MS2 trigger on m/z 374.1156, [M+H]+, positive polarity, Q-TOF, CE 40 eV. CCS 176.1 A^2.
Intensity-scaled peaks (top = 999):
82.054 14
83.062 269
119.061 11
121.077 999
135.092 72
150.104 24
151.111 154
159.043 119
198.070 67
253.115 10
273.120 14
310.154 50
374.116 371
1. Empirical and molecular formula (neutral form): C16H18F3N3O2S
2. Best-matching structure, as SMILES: O=S(=O)(Cc1ccccc1C(F)(F)F)NCC1CCn2ccnc2C1
